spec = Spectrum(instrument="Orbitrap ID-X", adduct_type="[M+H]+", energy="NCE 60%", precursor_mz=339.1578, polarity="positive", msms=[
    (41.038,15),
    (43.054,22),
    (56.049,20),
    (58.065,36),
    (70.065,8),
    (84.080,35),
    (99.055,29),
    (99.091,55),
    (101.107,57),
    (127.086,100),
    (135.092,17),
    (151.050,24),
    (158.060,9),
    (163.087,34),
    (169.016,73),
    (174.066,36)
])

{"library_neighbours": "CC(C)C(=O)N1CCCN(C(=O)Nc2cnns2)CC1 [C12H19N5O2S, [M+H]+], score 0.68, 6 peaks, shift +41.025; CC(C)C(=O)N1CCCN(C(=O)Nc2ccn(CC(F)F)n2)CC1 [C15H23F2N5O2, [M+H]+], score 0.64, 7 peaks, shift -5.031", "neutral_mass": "338.1510", "candidate_formulas": "C16H23ClN4O2 (-1.3 ppm), C11H23ClF4N4O (+2.6 ppm), C19H21F3O2 (+3.4 ppm); 29 CHNOPSFCl formulas within 5 ppm", "formula": "C16H23ClN4O2", "precursor_ion": "C16H24ClN4O2+", "rdbe": "7", "smiles": "Cc1c(Cl)cncc1NC(=O)N1CCCN(C(=O)C(C)C)CC1"}
